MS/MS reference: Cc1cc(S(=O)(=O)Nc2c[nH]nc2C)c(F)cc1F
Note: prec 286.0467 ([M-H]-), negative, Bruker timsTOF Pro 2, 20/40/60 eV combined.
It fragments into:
major, above 30% of base peak: [107.0308 [C7H4F-], 127.0366 [C7H5F2-], 266.0412 [C11H9FN3O2S-], 286.0471 [C11H10F2N3O2S-]]
moderate, 5-30%: [87.0246 [C7H3-], 134.0417, 174.0725, 190.9983 [C7H5F2O2S-], 198.0034]
minor, below 5%: [63.9635 [O2S-]]
CCS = 158.8
